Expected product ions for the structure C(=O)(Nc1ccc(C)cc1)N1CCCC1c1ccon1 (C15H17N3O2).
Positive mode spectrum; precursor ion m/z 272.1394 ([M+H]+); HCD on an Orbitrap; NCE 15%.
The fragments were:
70.065 : 11, 139.087 : 100, 165.066 : 40, 272.140 : 5
